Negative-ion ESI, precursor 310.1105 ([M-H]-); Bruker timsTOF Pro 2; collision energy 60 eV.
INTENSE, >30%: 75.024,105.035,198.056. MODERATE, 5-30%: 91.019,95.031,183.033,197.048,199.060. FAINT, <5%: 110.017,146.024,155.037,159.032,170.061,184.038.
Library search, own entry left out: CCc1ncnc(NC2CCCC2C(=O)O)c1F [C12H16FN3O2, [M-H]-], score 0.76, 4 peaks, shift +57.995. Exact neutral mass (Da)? 311.1169. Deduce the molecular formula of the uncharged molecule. C15H18FNO5. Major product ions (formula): 198.056 C12H8NO2-, 170.061 C11H8NO-, 95.031 C6H4F-, 91.019 C6H3O-, 75.024 C6H3-. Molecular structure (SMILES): COCC1(C(=O)O)CCN(C(=O)c2cccc(OC)c2F)C1.
